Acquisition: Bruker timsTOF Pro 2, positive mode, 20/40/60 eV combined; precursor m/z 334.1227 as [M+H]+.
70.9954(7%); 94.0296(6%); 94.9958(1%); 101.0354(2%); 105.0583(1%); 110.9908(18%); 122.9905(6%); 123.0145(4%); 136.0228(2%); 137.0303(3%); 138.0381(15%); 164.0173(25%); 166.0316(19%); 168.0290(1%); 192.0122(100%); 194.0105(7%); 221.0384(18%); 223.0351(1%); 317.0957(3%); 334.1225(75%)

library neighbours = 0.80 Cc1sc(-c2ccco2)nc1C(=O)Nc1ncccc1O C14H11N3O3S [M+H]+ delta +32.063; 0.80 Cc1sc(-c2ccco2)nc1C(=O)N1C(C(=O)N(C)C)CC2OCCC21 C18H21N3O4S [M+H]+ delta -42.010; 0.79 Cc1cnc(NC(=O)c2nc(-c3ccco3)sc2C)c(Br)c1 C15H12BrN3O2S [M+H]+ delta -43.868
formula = C16H19N3O3S
smiles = Cc1sc(-c2ccco2)nc1C(=O)N(CC(N)=O)C1CCCC1
